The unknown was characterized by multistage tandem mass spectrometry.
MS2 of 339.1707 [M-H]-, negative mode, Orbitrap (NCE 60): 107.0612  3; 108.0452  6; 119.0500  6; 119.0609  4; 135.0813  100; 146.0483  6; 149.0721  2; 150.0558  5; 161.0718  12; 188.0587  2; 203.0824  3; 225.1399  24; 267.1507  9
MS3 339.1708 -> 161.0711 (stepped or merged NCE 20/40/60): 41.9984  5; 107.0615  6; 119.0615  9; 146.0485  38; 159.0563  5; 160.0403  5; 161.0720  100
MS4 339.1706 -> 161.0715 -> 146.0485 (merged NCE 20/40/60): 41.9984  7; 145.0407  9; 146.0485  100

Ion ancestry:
C20H23N2O3- -(C11H14O2)-> C9H9N2O- -(CH3)-> C8H6N2O-
1. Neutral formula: C20H24N2O3
2. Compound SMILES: CC(=O)Nc1cccc(NC(=O)C(C)Oc2ccc(C(C)C)cc2)c1
